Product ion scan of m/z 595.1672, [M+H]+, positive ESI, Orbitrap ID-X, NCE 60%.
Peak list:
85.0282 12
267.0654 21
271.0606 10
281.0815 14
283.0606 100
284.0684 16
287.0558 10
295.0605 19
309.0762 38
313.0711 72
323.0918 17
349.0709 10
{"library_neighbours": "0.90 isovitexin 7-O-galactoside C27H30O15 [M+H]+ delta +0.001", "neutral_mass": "594.1585", "candidate_formulas": "C16H30Cl2F6N10OS (-1.1 ppm), C35H28FO6P (-1.4 ppm), C21H35Cl2F2N4O7P (+1.8 ppm), C27H30O15 (+2.4 ppm), C17H27F5N10O4S2 (+3.5 ppm); 444 CHNOPSFCl formulas within 5 ppm", "formula": "C27H30O15", "fragments": "313.0711 C17H13O6+; 309.0762 C18H13O5+; 283.0606 C16H11O5+", "np_class": "Shikimates and Phenylpropanoids; Flavonoids", "groups": "phenol, alcohol, glycoside, benzene ring", "smiles": "O=c1cc(-c2ccc(O)cc2)oc2c(C3OC(CO)C(O)C(O)C3OC3OC(CO)C(O)C(O)C3O)c(O)cc(O)c12", "reported_from": "Cannabis sativa, Trollius ledebouri, Adonis aleppica"}
